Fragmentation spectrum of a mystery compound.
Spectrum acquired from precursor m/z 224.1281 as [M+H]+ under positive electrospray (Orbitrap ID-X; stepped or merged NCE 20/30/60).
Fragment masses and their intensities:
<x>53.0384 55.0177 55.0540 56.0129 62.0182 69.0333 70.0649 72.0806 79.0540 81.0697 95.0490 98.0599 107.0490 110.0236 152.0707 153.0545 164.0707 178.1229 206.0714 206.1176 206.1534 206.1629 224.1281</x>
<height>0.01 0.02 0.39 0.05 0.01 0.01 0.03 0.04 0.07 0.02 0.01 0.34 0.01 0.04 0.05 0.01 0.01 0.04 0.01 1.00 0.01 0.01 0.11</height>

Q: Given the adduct [M+H]+, what is the neutral mass? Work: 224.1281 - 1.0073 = 223.1208 Da.
Q: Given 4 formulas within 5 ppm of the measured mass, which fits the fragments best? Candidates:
C12H17NO3 -0.1 ppm, 99%
C10H19F2NS +0.9 ppm, 23%
C7H18ClN5O +3.7 ppm, 22%
C6H18N5O2P +4.5 ppm, 44%
The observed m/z 178.1229 matches C11H16NO+, which is contained in C12H17NO3 and absent from C6H18N5O2P.
Going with C12H17NO3 here - most fragments fit it, -0.1 ppm off, RDBE 5.
Peak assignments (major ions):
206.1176 C12H16NO2+, loss of water (H2O)
178.1229 C11H16NO+, loss of formic acid (or H2O + CO) (CH2O2)
152.0707 C8H10NO2+, loss of C4H8O
110.0236 C5H4NO2+, loss of C7H14O
98.0599 C5H8NO+, loss of C7H10O2
79.0540 C6H7+, loss of C6H11NO3
72.0806 C4H10N+, loss of C8H8O3
56.0129 C2H2NO+, loss of C10H16O2
55.0540 C4H7+, loss of C8H11NO3
Candidate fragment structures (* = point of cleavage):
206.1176 *C(=O)C1CC=CCC1C(=O)N1CCCC1
178.1229 *C1CC=CCC1C(=O)N1CCCC1
98.0599 *C(=O)N1CCCC1
79.0540 *C1CC=CCC1*
Pretty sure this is O=C(O)C1CC=CCC1C(=O)N1CCCC1 - formula checks out as C12H17NO3.
